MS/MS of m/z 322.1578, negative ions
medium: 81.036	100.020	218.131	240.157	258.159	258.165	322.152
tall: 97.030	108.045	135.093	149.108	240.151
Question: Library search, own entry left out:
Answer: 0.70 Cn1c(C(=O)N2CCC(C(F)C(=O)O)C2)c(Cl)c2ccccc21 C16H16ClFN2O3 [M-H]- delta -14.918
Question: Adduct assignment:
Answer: [M-H]-
Question: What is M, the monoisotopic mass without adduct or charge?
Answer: 323.1645
Question: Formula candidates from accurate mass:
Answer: C16H22FN3O3 (+1.7 ppm), C14H19F2N7 (-6.0 ppm), C9H25N9S2 (-7.3 ppm), C11H20F3N7O (-9.5 ppm); 27 CHNOPSFCl formulas within 10 ppm
Question: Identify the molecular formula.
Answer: C16H22FN3O3
Question: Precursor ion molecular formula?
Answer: C16H21FN3O3-
Question: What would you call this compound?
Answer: 2-[1-(3-cyclopentyl-1-methyl-1H-pyrazole-5-carbonyl)pyrrolidin-3-yl]-2-fluoroacetic acid
Question: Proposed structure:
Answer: Cn1nc(C2CCCC2)cc1C(=O)N1CCC(C(F)C(=O)O)C1
Question: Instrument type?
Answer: Bruker timsTOF Pro 2
Question: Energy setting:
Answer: 40 eV
Question: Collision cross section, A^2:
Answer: 184.9
